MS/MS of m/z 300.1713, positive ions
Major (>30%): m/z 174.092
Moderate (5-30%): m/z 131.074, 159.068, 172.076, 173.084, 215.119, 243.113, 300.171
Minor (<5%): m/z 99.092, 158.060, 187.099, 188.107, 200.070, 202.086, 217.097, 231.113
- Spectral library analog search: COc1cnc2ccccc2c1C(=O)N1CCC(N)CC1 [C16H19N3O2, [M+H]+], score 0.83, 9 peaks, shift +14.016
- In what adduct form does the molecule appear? [M+H]+
- Which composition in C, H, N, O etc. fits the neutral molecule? C17H21N3O2
- What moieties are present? amide; methoxy; secondary amine; benzene ring; pyridine; piperazine
- Translate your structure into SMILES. COc1ccc2nc(C)cc(C(=O)N3CCNCC3C)c2c1
- Molecule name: 6-methoxy-2-methyl-4-(2-methylpiperazine-1-carbonyl)quinoline
- Which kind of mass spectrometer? Bruker timsTOF Pro 2
- Energy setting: 40 eV
- CCS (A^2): 172.8
